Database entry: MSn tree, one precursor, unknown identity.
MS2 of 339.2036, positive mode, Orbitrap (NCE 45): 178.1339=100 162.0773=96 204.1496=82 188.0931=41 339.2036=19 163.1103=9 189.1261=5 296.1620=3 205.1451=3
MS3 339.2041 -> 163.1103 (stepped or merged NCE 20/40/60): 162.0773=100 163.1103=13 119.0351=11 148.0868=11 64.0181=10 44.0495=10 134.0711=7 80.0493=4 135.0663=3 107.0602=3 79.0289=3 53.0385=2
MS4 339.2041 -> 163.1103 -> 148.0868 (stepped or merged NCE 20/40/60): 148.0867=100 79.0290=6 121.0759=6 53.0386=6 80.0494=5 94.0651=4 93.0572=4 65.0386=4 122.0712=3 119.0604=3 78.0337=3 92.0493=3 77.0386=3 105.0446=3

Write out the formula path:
C17H23N8+ -(C8H10N5)-> C9H13N3+ -(CH3)-> C8H10N3+
How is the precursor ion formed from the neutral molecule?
[M+H]+
Proposed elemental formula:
C17H22N8
Predicted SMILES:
N1(c2ncnc3[nH]ncc23)CCN(c2ccc(C(C)(C)C)nn2)CC1
